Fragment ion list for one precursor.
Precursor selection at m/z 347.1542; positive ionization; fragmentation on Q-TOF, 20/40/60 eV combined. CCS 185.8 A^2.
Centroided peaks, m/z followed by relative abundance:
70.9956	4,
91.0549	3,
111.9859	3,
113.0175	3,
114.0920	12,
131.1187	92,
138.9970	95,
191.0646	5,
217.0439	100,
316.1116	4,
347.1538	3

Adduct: [M+H]+
Neutral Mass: 346.1463
Precursor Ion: C17H23N4O2S+
Fragments: 217.0439 C11H9N2OS+, 138.9970 C5H3N2OS+, 131.1187 C6H15N2O+
Diagnostic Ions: 91.0549 = benzyl/tropylium
Formula: C17H22N4O2S
Rdbe: 9
Groups: amide, urea, benzene ring, thiazole
Smiles: CNC(=O)C(C)(C)CNC(=O)Nc1nc(Cc2ccccc2)cs1
